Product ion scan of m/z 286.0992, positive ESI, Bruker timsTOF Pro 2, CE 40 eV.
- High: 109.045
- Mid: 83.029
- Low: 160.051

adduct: [M+H]+
formula: C15H12FN3O2
fragments: 109.045 C7H6F+
smiles: [nH]1nc(C(=O)O)c2cc(NCc3ccc(F)cc3)ccc12
